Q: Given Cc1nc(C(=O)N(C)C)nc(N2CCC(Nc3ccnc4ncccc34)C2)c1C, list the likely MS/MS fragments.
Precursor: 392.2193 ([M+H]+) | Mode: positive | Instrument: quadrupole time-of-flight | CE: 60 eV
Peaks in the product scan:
291.1350 (333, C16H15N6+), 174.1033 (858, C10H12N3+), 170.0723 (234, C10H8N3+), 159.0806 (226), 158.0743 (443), 157.0768 (841, C10H9N2+), 147.0878 (517), 146.0719 (999, C8H8N3+), 145.0760 (228, C9H9N2+), 142.0532 (247, C9H6N2+), 134.0720 (358, C7H8N3+), 133.0762 (427, C8H9N2+), 131.0619 (272, C8H7N2+), 130.0659 (238), 106.0653 (426), 105.0448 (554, C6H5N2+)
Collision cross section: 195.1
